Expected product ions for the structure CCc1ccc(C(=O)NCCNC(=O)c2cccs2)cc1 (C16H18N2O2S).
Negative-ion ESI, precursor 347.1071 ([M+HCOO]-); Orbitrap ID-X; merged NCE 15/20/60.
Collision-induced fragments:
- BIG PEAKS, 30-100%: 301.101
- MID-SIZE PEAKS, 5-30%: 44.998, 41.998, 82.996, 217.097
